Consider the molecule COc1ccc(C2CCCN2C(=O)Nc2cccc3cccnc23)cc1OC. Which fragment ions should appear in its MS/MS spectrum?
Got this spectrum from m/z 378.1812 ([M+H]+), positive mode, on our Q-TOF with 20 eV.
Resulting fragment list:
MAJOR, 30-100%: 208.134 [C12H18NO2+] 171.056 [C10H7N2O+]
MODERATE, 5-30%: 191.107 [C12H15O2+] 145.077 [C9H9N2+] 165.055 378.181 [C22H24N3O3+]
MINOR, 0-5%: 234.113 [C13H16NO3+]
